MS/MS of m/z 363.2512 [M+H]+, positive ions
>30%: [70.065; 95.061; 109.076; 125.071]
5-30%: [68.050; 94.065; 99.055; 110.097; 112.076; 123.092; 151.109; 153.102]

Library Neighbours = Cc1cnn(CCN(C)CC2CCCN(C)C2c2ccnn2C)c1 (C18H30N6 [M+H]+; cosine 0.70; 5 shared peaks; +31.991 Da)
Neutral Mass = 362.2430
Formula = C18H30N6O2
Fragments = 125.071 C6H9N2O+, 123.092 C7H11N2+, 112.076 C6H10NO+, 110.097 C7H12N+, 109.076 C6H9N2+, 95.061 C5H7N2+, 70.065 C4H8N+, 68.050 C4H6N+
Smiles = CN1CCOC(CNC(=O)NCC2CCN2C2CC2)C1c1cnn(C)c1
Instrument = Bruker timsTOF Pro 2
Collision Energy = 60 eV
Ccs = 192.1
